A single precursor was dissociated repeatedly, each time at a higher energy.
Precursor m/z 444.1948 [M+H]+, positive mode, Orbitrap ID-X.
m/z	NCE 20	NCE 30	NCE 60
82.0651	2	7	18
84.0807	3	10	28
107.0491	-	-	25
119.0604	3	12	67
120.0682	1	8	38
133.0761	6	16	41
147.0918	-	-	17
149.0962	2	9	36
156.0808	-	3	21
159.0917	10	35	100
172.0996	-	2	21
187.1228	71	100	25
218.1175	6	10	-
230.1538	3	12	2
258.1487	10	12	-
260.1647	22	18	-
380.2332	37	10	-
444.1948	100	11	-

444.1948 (C23H30N3O4S+) is most intense at low collision energy but is overtaken by 159.0917 (C10H11N2+) at high collision energy.
Assign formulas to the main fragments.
380.2332 C23H30N3O2+; 260.1647 C16H22NO2+; 258.1487 C16H20NO2+; 230.1538 C15H20NO+; 187.1228 C12H15N2+; 172.0996 C11H12N2+; 159.0917 C10H11N2+; 156.0808 C11H10N+
What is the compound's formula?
C23H29N3O4S
Top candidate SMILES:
CC(C)c1ccc(OCC(=O)N2CCC(N3c4ccccc4N(C)S3(=O)=O)CC2)cc1
